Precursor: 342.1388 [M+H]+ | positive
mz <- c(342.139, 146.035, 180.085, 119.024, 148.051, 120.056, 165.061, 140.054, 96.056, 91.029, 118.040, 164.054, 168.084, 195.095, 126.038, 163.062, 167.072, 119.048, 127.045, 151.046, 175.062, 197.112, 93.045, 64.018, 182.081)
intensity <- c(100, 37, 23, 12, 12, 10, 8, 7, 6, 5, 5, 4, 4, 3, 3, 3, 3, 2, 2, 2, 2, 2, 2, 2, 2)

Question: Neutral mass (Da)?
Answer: 341.1310
Question: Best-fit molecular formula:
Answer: C17H19N5OS
Question: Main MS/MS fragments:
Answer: 180.085 C10H14NS+; 148.051 C7H6N3O+; 146.035 C7H4N3O+
Question: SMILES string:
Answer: s1c(C2CCCN(C(=O)c3ccc4nncn4c3)C2)nc(C)c1C
Question: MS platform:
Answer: Bruker timsTOF Pro 2
Question: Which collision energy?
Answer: 20/40/60 eV combined
Question: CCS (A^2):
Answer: 182.8
